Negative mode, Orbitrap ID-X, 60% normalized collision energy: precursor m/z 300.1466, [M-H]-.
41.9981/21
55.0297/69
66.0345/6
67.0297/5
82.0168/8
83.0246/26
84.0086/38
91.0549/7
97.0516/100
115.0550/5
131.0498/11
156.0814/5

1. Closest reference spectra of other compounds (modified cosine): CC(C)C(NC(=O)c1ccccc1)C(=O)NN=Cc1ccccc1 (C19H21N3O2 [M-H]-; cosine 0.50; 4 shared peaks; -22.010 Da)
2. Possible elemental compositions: C15H19N5O2 (0.0 ppm), C11H24FNO7 (+0.7 ppm), C12H23ClF3N3 (+2.0 ppm), C9H25Cl2N7 (-3.2 ppm), C14H23NO6 (+4.4 ppm); 11 CHNOPSFCl formulas within 5 ppm
3. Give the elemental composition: C15H19N5O2
4. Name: rac-(3R,4S)-3-benzyl-4-hydroxy-N-(1-methyl-1H-1,2,3-triazol-5-yl)pyrrolidine-1-carboxamide
5. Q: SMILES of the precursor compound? c1nnn(C)c1NC(=O)N1CC(O)C(Cc2ccccc2)C1
